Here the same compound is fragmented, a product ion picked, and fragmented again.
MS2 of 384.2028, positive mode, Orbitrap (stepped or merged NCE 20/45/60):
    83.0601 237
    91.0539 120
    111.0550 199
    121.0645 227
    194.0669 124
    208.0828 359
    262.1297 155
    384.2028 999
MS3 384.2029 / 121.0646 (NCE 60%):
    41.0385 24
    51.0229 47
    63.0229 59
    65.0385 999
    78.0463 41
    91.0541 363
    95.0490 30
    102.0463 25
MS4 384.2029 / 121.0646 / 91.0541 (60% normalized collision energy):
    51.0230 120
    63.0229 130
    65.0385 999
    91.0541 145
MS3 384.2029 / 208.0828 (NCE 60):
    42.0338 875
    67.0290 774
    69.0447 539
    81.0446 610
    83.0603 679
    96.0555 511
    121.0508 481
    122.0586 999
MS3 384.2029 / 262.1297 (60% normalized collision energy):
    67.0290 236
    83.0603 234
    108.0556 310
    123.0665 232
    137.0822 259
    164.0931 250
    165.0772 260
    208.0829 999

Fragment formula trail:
C20H26N5O3+, minus C12H17N5O2 gives C8H9O+, minus CH2O gives C7H7+
C20H26N5O3+, minus C12H16O gives C8H10N5O2+
C20H26N5O3+, minus C8H10O gives C12H16N5O2+
1. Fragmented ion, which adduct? [M+H]+
2. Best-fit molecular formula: C20H25N5O3
3. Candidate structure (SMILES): COc1ccccc1CC1CCN(c2nc3c(c(=O)[nH]c(=O)n3C)n2C)CC1
